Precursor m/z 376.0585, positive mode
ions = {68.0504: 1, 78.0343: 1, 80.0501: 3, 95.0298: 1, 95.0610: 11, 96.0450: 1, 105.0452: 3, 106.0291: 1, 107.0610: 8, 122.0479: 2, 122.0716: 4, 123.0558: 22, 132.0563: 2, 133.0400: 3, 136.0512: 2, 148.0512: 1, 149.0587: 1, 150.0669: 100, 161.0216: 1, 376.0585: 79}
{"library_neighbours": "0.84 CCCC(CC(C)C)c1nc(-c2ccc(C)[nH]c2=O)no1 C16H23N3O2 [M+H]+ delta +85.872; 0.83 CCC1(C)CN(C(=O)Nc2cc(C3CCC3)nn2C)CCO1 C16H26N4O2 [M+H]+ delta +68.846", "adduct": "[M+H]+", "formula": "C14H12F3N3O4S", "fragments": "133.0400 C7H5N2O+; 123.0558 C6H7N2O+; 122.0716 C6H8N3+", "smiles": "O=c1[nH]cnc2c1CCN(S(=O)(=O)c1cccc(OC(F)(F)F)c1)C2", "instrument": "Bruker timsTOF Pro 2", "collision_energy": "20/40/60 eV combined", "ccs": "182.0"}
